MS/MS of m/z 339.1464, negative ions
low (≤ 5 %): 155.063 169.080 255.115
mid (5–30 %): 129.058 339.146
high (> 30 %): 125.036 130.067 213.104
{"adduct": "[M-H]-", "candidate_formulas": "C18H20N4O3 (+0.4 ppm), C11H20N10OS (-1.6 ppm), C11H25N4O6P (+7.4 ppm); 50 CHNOPSFCl formulas within 10 ppm", "formula": "C18H20N4O3", "groups": "amide, benzene ring, indole, morpholine", "name": "6-methyl-2-[(2R,6R)-2-methyl-6-(3-methyl-1,2,4-oxadiazol-5-yl)morpholine-4-carbonyl]-1H-indole", "smiles": "Cc1ccc2cc(C(=O)N3CC(C)OC(c4nc(C)no4)C3)[nH]c2c1", "instrument": "Bruker timsTOF Pro 2", "collision_energy": "stepped 20/40/60 eV", "ccs": "190.4"}
